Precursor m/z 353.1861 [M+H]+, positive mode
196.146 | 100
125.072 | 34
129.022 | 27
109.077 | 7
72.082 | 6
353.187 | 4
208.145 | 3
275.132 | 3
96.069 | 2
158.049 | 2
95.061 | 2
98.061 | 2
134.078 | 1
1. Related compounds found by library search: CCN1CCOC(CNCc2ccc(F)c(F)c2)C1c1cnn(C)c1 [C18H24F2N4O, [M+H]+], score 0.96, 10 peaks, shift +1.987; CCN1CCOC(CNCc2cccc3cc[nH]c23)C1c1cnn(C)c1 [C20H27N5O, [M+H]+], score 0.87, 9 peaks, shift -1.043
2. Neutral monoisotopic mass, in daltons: 352.1778
3. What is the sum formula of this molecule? C16H25ClN6O
4. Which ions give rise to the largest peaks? 196.146 C10H18N3O+; 129.022 C5H6ClN2+; 125.072 C6H9N2O+
5. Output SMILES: CCN1CCOC(CNCc2c(Cl)cnn2C)C1c1cnn(C)c1
6. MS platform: Bruker timsTOF Pro 2
7. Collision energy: 20/40/60 eV combined
8. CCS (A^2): 178.6
